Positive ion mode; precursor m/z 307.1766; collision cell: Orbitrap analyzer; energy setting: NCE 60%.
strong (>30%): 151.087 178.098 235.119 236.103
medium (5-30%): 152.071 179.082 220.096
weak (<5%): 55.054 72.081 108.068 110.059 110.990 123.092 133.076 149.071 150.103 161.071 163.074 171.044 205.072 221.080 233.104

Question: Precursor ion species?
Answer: [M+H]+
Question: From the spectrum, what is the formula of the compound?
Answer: C15H22N4O3
Question: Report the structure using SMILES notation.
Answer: CCc1cnc2c(c1NC(CC)CO)c(=O)n(C)c(=O)n2C
